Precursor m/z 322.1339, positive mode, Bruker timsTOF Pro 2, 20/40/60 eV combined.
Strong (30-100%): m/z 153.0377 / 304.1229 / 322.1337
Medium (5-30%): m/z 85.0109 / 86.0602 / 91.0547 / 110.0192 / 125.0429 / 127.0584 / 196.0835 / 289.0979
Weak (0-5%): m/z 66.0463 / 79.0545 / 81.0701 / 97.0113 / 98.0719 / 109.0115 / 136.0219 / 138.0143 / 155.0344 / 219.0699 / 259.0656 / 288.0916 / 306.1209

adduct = [M+H]+
formula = C14H19N5O2S
smiles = CC(C)c1ccc(C(=O)Nc2ncn(CC(=O)N(C)C)n2)s1
